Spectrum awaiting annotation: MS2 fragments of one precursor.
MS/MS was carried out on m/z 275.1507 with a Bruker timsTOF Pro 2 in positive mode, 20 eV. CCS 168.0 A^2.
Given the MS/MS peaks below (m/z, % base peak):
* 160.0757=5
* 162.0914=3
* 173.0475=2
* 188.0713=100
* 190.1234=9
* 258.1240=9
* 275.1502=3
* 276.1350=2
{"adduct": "[M+H]+", "neutral_mass": "274.1430", "precursor_ion": "C14H19N4O2+", "fragments": "258.1240 C14H16N3O2+", "formula": "C14H18N4O2", "smiles": "CCc1c(C(N)=O)nnn1-c1ccc(OC(C)C)cc1"}
